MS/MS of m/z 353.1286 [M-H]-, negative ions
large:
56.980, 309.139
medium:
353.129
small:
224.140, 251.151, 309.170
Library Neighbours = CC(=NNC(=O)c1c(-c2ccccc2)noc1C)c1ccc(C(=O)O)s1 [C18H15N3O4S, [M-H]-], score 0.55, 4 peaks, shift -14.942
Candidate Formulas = C18H19ClN6 (-0.3 ppm), C15H22N4O4S (-0.8 ppm), C23H18N2O2 (-2.7 ppm), C10H22F4N4O3S (+2.8 ppm); 37 CHNOPSFCl formulas within 5 ppm
Formula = C15H22N4O4S
Fragments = 309.139 C14H21N4O2S-
Neutral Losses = CO2 (carbon dioxide) to 309.139
Smiles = CC(NC(=O)C1CCN(C(=O)N(C)C)CC1)c1ncc(C(=O)O)s1
Instrument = Orbitrap ID-X
Collision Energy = NCE 15/20/60 merged
